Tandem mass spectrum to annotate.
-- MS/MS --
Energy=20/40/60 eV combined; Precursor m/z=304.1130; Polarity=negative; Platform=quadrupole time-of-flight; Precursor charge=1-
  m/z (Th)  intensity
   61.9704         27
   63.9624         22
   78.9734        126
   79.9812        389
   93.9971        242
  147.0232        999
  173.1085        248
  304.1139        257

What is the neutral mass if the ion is [M-H]-? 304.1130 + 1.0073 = 305.1203 Da.
Note: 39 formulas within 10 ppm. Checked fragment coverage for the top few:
C15H19N3O2S +1.6 ppm, 100%
C12H20FN3O3S -2.2 ppm, 100%
C9H21F2N3O4S -5.9 ppm, 100%
Result: C15H19N3O2S (+1.6 ppm, RDBE 8). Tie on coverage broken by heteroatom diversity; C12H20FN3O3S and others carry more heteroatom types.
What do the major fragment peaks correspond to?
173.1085 C11H13N2-, loss of C4H5NO2S
147.0232 C4H7N2O2S-, loss of C11H11N
93.9971 CH4NO2S-, loss of C14H14N2
79.9812 H2NO2S-, loss of C15H16N2
78.9734 HNO2S-, loss of C15H17N2
Each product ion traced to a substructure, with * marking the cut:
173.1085 *NCCc1c[nH]c2c(C)cccc12
147.0232 *NS(=O)(=O)CCCC#N
79.9812 *NS(*)(=O)=O
78.9734 *NS(*)(=O)=O
Solution: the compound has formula C15H19N3O2S and SMILES Cc1cccc2c(CCNS(=O)(=O)CCCC#N)c[nH]c12.
